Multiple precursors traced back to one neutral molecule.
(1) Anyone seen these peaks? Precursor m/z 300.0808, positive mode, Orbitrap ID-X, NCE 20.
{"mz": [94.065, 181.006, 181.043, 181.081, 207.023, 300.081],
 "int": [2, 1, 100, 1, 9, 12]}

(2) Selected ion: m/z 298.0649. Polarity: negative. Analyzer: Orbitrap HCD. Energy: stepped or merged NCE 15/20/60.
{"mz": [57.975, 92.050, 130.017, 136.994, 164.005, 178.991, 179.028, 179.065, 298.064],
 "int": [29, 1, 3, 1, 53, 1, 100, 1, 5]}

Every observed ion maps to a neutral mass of 299.0735 from 300.0808 as [M+H]+, 299.0722 from 298.0649 as [M-H]-.
{"formula": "C15H13N3O2S", "fragments": "from the [M-H]- precursor, 179.028 C8H7N2OS-, 164.005 C7H4N2OS-", "class": "Benzene and substituted derivatives / N-phenylureas", "smiles": "COc1ccc2nc(NC(=O)Nc3ccccc3)sc2c1", "name": "Frentizole"}
